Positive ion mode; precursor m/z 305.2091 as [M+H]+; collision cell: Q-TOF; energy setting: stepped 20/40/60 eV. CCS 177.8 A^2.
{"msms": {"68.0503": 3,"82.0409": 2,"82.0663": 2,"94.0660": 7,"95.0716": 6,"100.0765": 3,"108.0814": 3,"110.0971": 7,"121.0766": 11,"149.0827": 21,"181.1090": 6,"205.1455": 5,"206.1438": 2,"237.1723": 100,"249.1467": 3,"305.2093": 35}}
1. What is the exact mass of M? 304.2012
2. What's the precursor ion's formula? C15H25N6O+
3. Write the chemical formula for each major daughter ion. 249.1467 C11H17N6O+; 237.1723 C12H21N4O+; 205.1455 C11H17N4+; 181.1090 C8H13N4O+; 149.0827 C7H9N4+; 121.0766 C7H9N2+; 95.0716 C6H9N+; 94.0660 C6H8N+
4. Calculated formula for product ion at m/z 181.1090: C8H13N4O+
5. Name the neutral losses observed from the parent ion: C4H8 (butene) to 249.1467
6. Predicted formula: C15H24N6O
7. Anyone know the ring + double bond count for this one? 7
8. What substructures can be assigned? methoxy, tertiary amine, pyrrolidine, imidazole
9. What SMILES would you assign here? COC1CC(c2ncc[nH]2)N(Cc2cn(C(C)(C)C)nn2)C1
